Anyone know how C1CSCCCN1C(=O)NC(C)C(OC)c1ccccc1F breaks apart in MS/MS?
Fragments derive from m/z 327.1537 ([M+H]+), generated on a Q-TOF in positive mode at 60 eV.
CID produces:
tall (> 30 %): 118.0692 [C5H12NS+] 73.0116 [C3H5S+] 88.0225 [C3H6NS+] 90.0381 [C3H8NS+] 101.0428 [C5H9S+] 75.0272 [C3H7S+] | medium (5–30 %): 115.0551 109.0457 [C7H6F+]
